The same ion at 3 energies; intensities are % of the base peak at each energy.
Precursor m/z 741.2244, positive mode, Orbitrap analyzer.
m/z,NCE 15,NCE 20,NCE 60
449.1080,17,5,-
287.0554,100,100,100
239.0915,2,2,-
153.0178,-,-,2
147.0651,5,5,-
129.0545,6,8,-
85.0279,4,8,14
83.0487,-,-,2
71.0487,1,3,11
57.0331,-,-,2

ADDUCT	[M+H]+
FORMULA	C33H40O19
CLASS	Flavonoid glycosides
SMILES	CC1OC(OCC2OC(Oc3c(-c4ccc(O)cc4)oc4cc(O)cc(O)c4c3=O)C(OC3OC(C)C(O)C(O)C3O)C(O)C2O)C(O)C(O)C1O
NAME	Clitorin
REPORTED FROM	Lysimachia nummularia, Lysimachia fortunei, Lysimachia christinae and 11 more
